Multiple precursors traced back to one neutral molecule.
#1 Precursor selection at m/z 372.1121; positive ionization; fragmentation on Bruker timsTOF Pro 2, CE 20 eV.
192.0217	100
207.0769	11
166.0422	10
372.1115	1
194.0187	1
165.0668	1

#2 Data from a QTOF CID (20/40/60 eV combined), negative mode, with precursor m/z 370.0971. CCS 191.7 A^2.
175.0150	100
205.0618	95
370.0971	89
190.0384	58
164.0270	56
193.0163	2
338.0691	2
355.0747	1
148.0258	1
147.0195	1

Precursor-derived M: 371.1048 from 372.1121 as [M+H]+; 371.1044 from 370.0971 as [M-H]-.
Question: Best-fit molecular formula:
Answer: C19H18ClN3O3
Question: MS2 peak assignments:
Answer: from the [M-H]- precursor, 205.0618 C10H9N2O3-; 164.0270 C9H7ClN-
Question: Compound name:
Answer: 3-chloro-N-(5-acetamido-2-methoxyphenyl)-1-methyl-1H-indole-2-carboxamide
Question: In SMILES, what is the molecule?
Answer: Clc1c(C(=O)Nc2cc(NC(C)=O)ccc2OC)n(C)c2ccccc12
